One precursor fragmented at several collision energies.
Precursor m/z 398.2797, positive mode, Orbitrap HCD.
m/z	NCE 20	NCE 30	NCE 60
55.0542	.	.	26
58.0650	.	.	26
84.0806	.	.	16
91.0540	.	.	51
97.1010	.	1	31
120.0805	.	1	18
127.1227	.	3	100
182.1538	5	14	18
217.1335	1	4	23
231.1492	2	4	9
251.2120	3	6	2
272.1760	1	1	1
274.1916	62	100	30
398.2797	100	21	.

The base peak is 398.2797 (C24H36N3O2+) when the collision energy is low and 127.1227 (C7H15N2+) when it is high.
{"adduct": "[M+H]+", "fragments": "274.1916 C16H24N3O+; 217.1335 C13H17N2O+; 182.1538 C11H20NO+; 127.1227 C7H15N2+; 120.0805 C8H10N+; 97.1010 C7H13+; 91.0540 C7H7+; 84.0806 C5H10N+", "formula": "C24H35N3O2", "smiles": "O=C(CC1CCCCC1)N1CCCN(C2CCN(Cc3ccccc3)C2=O)CC1"}
